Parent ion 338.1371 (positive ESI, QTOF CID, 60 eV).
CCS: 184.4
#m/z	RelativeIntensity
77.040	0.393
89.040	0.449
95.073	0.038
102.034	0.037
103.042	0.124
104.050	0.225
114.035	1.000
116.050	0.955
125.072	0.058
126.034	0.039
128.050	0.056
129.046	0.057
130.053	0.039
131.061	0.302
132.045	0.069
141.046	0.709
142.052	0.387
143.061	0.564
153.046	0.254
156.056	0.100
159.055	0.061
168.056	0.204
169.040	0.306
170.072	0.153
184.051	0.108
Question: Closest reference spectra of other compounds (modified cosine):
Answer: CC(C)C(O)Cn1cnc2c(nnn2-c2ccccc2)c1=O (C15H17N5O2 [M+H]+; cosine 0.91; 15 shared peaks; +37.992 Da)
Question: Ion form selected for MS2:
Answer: [M+H]+
Question: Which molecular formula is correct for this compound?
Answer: C16H15N7O2
Question: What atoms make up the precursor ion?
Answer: C16H16N7O2+
Question: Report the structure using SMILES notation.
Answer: CC(C)c1nc(Cn2cnc3c(nnn3-c3ccccc3)c2=O)no1
